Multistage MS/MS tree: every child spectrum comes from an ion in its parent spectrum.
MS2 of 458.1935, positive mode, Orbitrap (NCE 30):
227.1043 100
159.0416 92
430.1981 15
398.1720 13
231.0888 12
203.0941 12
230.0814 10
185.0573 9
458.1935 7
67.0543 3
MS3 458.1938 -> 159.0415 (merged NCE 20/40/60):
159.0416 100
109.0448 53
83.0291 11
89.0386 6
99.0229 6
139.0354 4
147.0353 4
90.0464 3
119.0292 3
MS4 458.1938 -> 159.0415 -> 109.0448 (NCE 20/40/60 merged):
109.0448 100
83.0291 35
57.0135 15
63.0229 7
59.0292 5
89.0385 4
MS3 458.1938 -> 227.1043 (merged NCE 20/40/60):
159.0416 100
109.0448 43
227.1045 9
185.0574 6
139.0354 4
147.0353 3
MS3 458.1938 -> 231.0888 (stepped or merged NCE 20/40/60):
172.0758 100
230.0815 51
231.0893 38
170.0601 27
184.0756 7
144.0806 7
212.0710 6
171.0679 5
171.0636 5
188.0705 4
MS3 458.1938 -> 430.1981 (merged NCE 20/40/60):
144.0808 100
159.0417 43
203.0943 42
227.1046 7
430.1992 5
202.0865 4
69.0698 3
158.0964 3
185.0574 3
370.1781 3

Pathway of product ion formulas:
C26H27F3NO3+ -(C18H21NO3)-> C8H6F3+ -(CF2)-> C7H6F+
C26H27F3NO3+ -(C13H13NO3)-> C13H14F3+
C26H27F3NO3+ -(C13H14F3)-> C13H13NO3+
C26H27F3NO3+ -(CO)-> C25H27F3NO2+
ADDUCT: [M+H]+
FORMULA: C26H26F3NO3
SMILES: O=C(O)CC1CCc2c1[nH]c1ccc(OCc3ccc(C4CCCC4)c(C(F)(F)F)c3)cc21
NAME: Etrasimod
